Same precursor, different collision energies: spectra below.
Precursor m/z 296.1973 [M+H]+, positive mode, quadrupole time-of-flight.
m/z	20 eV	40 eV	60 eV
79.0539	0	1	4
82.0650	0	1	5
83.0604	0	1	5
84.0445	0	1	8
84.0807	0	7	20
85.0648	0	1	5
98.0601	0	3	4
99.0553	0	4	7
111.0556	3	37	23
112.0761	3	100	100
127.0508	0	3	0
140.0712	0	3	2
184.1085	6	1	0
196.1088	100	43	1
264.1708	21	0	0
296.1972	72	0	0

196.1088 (C9H14N3O2+) dominates at low energy and 112.0761 (C6H10NO+) at high energy.
Fragments: 264.1708 C14H22N3O2+; 196.1088 C9H14N3O2+; 112.0761 C6H10NO+; 111.0556 C5H7N2O+; 84.0807 C5H10N+
Formula: C15H25N3O3
Smiles: C(CN1CC(C)OC(c2nnc(C)o2)C1)C1(OC)CCC1
